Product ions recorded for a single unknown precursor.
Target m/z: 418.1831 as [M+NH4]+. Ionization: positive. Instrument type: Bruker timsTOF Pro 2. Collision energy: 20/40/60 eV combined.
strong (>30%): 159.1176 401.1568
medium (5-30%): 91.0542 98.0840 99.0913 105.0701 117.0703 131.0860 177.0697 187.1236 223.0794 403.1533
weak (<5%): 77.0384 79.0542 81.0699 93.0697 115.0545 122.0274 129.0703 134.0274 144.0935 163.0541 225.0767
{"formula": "C18H28N2O4S2", "smiles": "C1CN(S(C)(=O)=O)CCN(S(=O)(=O)c2ccc(C3CCCCC3)cc2)C1"}
